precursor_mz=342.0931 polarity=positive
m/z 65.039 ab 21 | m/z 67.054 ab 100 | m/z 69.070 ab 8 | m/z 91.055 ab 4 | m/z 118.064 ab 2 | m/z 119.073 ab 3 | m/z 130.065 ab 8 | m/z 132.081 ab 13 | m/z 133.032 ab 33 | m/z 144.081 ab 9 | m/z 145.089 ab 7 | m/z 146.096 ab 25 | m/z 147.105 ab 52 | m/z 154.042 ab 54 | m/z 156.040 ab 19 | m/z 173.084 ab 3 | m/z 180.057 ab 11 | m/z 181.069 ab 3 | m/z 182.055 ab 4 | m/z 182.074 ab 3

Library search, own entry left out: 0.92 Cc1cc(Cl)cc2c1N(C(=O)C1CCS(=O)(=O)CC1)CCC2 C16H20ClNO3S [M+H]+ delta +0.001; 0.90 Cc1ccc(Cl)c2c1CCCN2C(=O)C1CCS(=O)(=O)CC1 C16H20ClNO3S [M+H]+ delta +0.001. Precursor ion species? [M+H]+. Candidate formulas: C16H20ClNO3S (+1.7 ppm), C14H22ClF2NS2 (+2.3 ppm), C14H11N7O4 (-4.2 ppm), C9H14F3N7O2S (-6.9 ppm), C13H16ClN5O4 (-9.6 ppm); 84 CHNOPSFCl formulas within 10 ppm. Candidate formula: C16H20ClNO3S. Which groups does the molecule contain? amide; sulfone; benzene ring; aryl chloride. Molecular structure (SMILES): Cc1ccc(Cl)c2c1N(C(=O)C1CCS(=O)(=O)CC1)CCC2. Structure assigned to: 4-(5-chloro-8-methyl-1,2,3,4-tetrahydroquinoline-1-carbonyl)-1lambda6-thiane-1,1-dione. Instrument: Bruker timsTOF Pro 2. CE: 60 eV. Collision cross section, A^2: 173.6.
